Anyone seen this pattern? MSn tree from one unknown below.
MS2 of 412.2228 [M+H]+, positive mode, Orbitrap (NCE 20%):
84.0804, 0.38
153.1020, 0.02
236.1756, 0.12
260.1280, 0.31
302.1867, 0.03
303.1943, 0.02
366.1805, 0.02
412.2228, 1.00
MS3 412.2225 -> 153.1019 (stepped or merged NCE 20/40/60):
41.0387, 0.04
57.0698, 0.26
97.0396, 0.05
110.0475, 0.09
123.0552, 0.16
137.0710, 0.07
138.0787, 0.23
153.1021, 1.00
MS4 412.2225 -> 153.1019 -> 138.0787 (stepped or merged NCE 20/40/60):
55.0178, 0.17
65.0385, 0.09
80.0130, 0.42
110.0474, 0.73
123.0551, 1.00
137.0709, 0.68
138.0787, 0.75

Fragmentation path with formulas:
C23H30N3O4+ -(C15H17NO3)-> C8H13N2O+ -(CH3)-> C7H10N2O+
formula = C23H29N3O4
name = 1-(3-{[(6-tert-butylpyridazin-3-yl)oxy]methyl}pyrrolidin-1-yl)-2-(2,3-dihydro-1,4-benzodioxin-2-yl)ethan-1-one
smiles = CC(C)(C)c1ccc(OCC2CCN(C(=O)CC3COc4ccccc4O3)C2)nn1
